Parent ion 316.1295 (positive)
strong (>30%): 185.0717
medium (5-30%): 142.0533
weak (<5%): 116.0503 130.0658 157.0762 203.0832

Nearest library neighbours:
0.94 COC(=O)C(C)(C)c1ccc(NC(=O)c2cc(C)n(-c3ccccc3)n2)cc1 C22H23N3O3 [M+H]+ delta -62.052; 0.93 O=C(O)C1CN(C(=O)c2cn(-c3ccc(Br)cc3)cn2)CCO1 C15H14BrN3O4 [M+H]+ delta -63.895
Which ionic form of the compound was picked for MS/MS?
[M+H]+
MONOISOTOPIC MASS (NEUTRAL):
315.1219
Candidate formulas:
C16H17N3O4 (+1.0 ppm), C14H19F2N3OS (+1.7 ppm), C13H21ClF3NO2 (+3.0 ppm); 43 CHNOPSFCl formulas within 10 ppm
Proposed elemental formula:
C16H17N3O4
Note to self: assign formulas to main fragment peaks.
185.0717 C11H9N2O+; 142.0533 C9H6N2+
Note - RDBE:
10
Annotated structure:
Cc1cc(C(=O)N2CCOC(C(=O)O)C2)nn1-c1ccccc1
Which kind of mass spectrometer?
Bruker timsTOF Pro 2
Collision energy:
40 eV
Collision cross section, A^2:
171.2
